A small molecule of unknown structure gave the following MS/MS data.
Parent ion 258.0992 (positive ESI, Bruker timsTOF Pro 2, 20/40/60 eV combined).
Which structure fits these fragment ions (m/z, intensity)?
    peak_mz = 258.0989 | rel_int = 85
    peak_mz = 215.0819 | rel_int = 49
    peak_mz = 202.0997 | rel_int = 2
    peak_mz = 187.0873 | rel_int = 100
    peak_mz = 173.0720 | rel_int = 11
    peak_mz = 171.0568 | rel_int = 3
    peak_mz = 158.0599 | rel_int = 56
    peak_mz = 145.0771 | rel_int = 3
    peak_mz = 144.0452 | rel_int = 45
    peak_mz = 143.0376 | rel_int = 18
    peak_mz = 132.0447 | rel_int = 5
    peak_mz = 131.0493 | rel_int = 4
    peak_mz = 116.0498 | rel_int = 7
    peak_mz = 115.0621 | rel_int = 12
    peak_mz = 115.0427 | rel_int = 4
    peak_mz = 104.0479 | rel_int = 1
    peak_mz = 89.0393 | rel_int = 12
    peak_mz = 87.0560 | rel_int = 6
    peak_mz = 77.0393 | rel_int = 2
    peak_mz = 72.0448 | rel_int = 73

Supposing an [M+H]+ ion, M works out to 258.0992 - 1.0073 = 257.0919 Da.
Entry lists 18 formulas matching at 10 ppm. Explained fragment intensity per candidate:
C9H12FN5O3 -1.9 ppm, 75%
C12H11N5O2 +2.5 ppm, 100%
C10H16N3O3P -3.9 ppm, 69%
C7H12ClN9 +5.9 ppm, 72%
C7H11F4N5O +7.6 ppm, 92%
Fragment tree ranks C12H11N5O2 first (+2.5 ppm, RDBE 10).
Given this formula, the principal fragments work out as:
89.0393 C7H5+, loss of C5H7N5O2
72.0448 C3H6NO+, loss of C9H6N4O
Fragment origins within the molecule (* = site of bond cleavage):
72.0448 *CC(=O)NC
Identified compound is 2-[5-(1-benzofuran-2-yl)-2H-1,2,3,4-tetrazol-2-yl]-N-methylacetamide; C12H11N5O2; CNC(=O)Cn1nnc(-c2cc3ccccc3o2)n1
